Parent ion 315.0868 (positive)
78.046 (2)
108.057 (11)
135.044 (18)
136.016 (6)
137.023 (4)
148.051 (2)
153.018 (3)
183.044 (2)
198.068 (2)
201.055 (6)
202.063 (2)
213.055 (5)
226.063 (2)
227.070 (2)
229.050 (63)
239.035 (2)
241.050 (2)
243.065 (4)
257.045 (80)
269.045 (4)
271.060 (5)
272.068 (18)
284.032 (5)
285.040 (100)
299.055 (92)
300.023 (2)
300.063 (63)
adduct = [M+H]+
formula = C17H14O6
fragments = 300.063 C16H12O6+, 299.055 C16H11O6+, 285.040 C15H9O6+, 272.068 C15H12O5+, 257.045 C14H9O5+
diagnostic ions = 153.018 = flavonoid A-ring RDA ion (1,3A+)
np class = Shikimates and Phenylpropanoids; Flavonoids; Flavonols
groups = phenol, methoxy, benzene ring
smiles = COc1ccc(-c2oc3cc(O)cc(O)c3c(=O)c2OC)cc1
name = Ermanin
instrument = Orbitrap ID-X
collision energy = NCE 60%
